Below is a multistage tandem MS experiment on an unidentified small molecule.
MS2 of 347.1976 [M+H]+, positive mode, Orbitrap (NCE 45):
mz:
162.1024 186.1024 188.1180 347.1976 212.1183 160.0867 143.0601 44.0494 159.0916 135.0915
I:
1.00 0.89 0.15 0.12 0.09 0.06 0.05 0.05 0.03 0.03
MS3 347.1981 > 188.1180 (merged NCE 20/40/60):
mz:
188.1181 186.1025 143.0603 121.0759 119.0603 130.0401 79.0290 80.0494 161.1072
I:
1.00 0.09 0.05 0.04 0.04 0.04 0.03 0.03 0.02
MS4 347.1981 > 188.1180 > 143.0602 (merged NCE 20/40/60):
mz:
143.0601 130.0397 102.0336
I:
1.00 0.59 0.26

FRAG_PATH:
C20H23N6+ -(C9H9N3)-> C11H14N3+ -(C2H7N)-> C9H7N2+
FORMULA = C20H22N6
SMILES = n1c(N2CCN(c3ccc(C4CC4)nn3)CC2)c(C)nc2ccccc12
